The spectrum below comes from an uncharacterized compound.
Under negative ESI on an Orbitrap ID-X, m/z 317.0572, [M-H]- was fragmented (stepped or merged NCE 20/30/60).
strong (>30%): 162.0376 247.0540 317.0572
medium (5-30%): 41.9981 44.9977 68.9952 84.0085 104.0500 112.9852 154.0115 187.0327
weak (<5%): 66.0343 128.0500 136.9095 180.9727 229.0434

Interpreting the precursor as [M-H]- gives M = 317.0572 + 1.0073, i.e. 318.0645 Da.
Against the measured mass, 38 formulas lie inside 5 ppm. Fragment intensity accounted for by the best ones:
C11H10N8O2S -0.8 ppm, 69%
C8H14ClF3N6S +1.1 ppm, 82%
C13H13F3N2O2S -1.6 ppm, 97%
C10H11F5N2O4 +1.8 ppm, 80%
The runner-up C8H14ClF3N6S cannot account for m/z 84.0085, which C13H13F3N2O2S explains as C3H2NO2-.
Scoring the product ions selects C13H13F3N2O2S (mass error -1.6 ppm, RDBE 7).
Major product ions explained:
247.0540 C12H11N2O2S-, loss of CHF3
229.0434 C12H9N2OS-, loss of CH3F3O
84.0085 C3H2NO2-, loss of C10H10F3NS
68.9952 CF3-, loss of C12H12N2O2S
66.0343 C4H4N-, loss of C9H8F3NO2S
41.9981 CNO-, loss of C12H12F3NOS; cyanate
Putative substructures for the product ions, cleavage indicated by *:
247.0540 *C(O)CNC(=O)c1c[nH]cc1-c1ccc(C)s1
229.0434 *C(*)CNC(=O)c1c[nH]cc1-c1ccc(C)s1
84.0085 *C(=O)NCC(*)O
68.9952 *C(F)(F)F
Compound: Cc1ccc(-c2c[nH]cc2C(=O)NCC(O)C(F)(F)F)s1; Formula: C13H13F3N2O2S
